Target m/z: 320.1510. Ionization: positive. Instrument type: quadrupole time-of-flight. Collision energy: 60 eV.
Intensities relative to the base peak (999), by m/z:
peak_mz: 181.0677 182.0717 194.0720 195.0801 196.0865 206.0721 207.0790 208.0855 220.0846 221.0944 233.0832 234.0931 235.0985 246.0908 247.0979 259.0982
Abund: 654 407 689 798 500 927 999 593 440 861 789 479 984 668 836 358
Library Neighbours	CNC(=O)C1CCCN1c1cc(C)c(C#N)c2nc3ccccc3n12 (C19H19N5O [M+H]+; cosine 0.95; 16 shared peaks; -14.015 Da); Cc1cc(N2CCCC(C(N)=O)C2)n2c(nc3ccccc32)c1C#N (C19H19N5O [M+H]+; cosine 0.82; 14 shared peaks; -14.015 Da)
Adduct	[M+H]+
Candidate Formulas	C18H17N5O (+1.3 ppm), C11H23F2NO7 (-1.7 ppm), C12H24F3NO3S (+2.6 ppm), C18H25NS2 (+2.8 ppm), C14H23ClFN3O2 (-8.0 ppm); 34 CHNOPSFCl formulas within 10 ppm
Formula	C18H17N5O
Smiles	C1CC(C(N)=O)N(c2cc(C)c(C#N)c3nc4ccccc4n23)C1
